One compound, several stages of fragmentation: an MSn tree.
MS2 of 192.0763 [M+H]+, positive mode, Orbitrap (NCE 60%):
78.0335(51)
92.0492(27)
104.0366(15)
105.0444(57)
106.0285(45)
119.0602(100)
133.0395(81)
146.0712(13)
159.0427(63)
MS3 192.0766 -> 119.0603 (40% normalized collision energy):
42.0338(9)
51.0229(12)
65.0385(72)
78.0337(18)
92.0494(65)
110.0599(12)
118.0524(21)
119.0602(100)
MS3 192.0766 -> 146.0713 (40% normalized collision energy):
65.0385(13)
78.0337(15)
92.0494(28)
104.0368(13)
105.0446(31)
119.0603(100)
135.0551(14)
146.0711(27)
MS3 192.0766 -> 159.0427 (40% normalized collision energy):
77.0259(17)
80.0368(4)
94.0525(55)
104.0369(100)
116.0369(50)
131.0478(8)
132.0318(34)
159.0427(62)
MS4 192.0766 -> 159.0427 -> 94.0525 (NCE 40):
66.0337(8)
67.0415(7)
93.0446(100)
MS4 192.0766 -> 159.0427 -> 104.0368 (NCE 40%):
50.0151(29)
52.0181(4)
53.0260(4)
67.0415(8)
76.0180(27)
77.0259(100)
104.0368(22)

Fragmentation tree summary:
C9H10N3O2+ -(CH2O2)-> C8H8N3+
C9H10N3O2+ -(CH5O)-> C8H5N3O+ -(C2HNO)-> C6H4N2+
Question: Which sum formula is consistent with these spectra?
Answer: C9H9N3O2
Question: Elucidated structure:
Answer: Cn1cc(-c2c[nH]cc2C(=O)O)cn1
